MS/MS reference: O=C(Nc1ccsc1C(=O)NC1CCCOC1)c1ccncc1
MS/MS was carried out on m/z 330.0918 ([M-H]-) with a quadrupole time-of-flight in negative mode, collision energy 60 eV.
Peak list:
# mz,RelativeIntensity %,Annotation
78.0346,57,C5H4N-
95.9912,14,C4H2NS-
123.9857,76,C5H2NOS-
124.0223,11,C6H6NS-
141.0452,19,
148.0099,22,C7H4N2S-
148.0234,12,C8H6NS-
173.0191,7,C9H5N2S-
174.0256,25,C9H6N2S-
175.0336,100,C9H7N2S-
176.0174,83,C9H6NOS-
201.0124,96,C10H5N2OS-
